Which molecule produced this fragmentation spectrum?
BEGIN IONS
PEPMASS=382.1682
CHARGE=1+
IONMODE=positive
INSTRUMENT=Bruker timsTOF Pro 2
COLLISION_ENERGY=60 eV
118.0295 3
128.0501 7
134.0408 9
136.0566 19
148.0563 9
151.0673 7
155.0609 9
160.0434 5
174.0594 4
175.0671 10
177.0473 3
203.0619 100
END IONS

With [M+H]+ as the ion type, we get M = 382.1682 - 1.0073 = 381.1609.
Tolerance 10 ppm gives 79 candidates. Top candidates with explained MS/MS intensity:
C17H21F2N5O3 -0.8 ppm, 100%
C20H20FN5O2 +2.2 ppm, 100%
C18H25FN3O3P -2.2 ppm, 100%
Fragment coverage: C20H20FN5O2 equals C17H21F2N5O3. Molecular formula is C20H20FN5O2 (+2.2 ppm, RDBE 13).
Here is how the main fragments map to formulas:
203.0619 C11H8FN2O+, loss of C9H13N3O
175.0671 C10H8FN2+, loss of C10H13N3O2
174.0594 C10H7FN2+, loss of C10H14N3O2
160.0434 C9H5FN2+, loss of C11H16N3O2
155.0609 C10H7N2+, loss of C10H14FN3O2
Pretty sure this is Cc1c(C(=O)N2CCC(Oc3cnccn3)CC2)cnn1-c1ccccc1F - formula checks out as C20H20FN5O2.
